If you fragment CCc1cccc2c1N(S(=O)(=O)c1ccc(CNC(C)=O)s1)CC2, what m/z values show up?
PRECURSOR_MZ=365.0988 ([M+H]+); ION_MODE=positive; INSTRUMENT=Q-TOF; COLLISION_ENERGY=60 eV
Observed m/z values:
105.0695;4[C8H9+] 117.0576;7[C8H7N+] 118.0656;8[C8H8N+] 132.0815;100[C9H10N+] 146.0972;15[C10H12N+] 147.1046;25[C10H13N+]
Ion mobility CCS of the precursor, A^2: 172.3
